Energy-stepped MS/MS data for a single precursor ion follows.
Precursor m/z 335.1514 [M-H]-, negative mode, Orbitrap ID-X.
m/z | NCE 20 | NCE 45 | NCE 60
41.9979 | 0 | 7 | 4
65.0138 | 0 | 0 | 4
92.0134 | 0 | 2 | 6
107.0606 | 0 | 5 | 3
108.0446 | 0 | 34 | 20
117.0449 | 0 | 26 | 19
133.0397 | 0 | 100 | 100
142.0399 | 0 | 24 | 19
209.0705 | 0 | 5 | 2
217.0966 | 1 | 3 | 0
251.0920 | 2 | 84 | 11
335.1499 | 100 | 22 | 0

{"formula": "C19H20N4O2", "name": "GNF-Pf-2034", "smiles": "Oc1cccc(Nc2nc(NCC3CCCO3)c3ccccc3n2)c1"}
